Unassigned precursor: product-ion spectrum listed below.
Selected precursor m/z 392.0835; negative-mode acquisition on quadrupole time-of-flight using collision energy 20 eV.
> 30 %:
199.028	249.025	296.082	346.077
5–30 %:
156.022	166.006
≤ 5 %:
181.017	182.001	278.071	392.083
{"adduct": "[M+HCOO]-", "fragments": "346.077 C14H15ClF2N3O3-, 249.025 C9H8ClF2N2O2-, 199.028 C8H8ClN2O2-, 181.017 C8H6ClN2O-, 166.006 C8H5ClNO-", "neutral_losses": "CH2O2 (formic acid from the adduct) to 346.077", "formula": "C14H16ClF2N3O3", "rdbe": "7", "smiles": "CN1CC(NC(=O)NCc2cc(Cl)ccc2OC(F)F)CC1=O"}
